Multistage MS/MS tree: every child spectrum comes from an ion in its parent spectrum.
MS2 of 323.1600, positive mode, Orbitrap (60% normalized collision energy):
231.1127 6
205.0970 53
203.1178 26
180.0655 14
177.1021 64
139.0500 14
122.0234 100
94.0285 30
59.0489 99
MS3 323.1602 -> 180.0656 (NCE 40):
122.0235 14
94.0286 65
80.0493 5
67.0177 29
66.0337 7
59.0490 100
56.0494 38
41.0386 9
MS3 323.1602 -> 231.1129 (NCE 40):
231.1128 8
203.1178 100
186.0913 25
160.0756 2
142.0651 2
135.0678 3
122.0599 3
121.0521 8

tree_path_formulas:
C16H23N2O5+ -(C7H13NO2)-> C9H10NO3+
C16H23N2O5+ -(C3H8O3)-> C13H15N2O2+
{"adduct": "[M+H]+", "formula": "C16H22N2O5", "smiles": "COCCOc1cc(C(=O)NC2(C(=O)OC)CCCC2)ccn1"}
